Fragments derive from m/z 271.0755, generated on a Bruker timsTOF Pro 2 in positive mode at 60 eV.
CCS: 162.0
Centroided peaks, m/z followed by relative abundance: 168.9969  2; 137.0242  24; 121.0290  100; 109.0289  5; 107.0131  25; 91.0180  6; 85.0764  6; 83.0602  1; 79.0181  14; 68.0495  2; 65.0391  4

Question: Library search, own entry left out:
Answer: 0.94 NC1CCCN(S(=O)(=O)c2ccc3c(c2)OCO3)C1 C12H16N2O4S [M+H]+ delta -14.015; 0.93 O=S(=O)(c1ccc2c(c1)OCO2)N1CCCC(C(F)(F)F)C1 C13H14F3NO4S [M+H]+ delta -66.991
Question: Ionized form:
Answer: [M+H]+
Question: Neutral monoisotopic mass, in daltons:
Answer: 270.0674
Question: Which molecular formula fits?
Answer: C11H14N2O4S
Question: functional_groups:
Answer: primary amine; sulfonamide; benzene ring; pyrrolidine
Question: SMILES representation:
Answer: NC1CCN(S(=O)(=O)c2ccc3c(c2)OCO3)C1
